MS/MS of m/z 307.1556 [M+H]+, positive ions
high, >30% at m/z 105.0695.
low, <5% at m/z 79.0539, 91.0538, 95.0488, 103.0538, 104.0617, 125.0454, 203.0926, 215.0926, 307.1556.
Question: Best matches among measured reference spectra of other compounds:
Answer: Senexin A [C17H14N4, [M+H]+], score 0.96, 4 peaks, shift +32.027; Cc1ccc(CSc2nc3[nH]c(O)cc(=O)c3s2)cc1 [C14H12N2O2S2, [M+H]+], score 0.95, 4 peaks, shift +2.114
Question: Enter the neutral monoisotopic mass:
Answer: 306.1481
Question: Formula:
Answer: C18H18N4O
Question: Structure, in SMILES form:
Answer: n1[nH]c(NCCc2ccccc2)nc(=O)c1Cc1ccccc1
Question: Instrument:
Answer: Orbitrap ID-X
Question: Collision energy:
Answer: NCE 45%
